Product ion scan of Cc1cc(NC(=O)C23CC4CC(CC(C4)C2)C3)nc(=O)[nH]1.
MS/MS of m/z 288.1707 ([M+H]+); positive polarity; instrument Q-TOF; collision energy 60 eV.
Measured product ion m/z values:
above 30% of base peak | 135.1172 [C10H15+]; 93.0702 [C7H9+]
5-30% | 107.0858 [C8H11+]; 79.0547 [C6H7+]; 77.0389; 91.0543; 81.0702 [C6H9+]
below 5% | 105.0704
